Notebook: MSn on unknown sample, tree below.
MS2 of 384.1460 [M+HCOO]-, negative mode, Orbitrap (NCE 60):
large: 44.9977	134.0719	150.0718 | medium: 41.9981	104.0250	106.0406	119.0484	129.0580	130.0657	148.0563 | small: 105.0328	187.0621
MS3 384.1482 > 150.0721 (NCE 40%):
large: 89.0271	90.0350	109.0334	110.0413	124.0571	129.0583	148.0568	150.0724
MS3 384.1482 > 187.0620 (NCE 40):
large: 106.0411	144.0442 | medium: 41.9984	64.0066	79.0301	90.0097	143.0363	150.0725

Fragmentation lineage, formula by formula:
C19H19FN5O3- -(C10H10N4O3)-> C9H9FN-
C19H19FN5O3- -(C10H12FNO2)-> C9H7N4O-
{"formula": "C18H18FN5O", "smiles": "C(=O)(Nc1ccc(F)c(C2CC2)c1)c1cn(C)nc1-c1cnn(C)c1"}
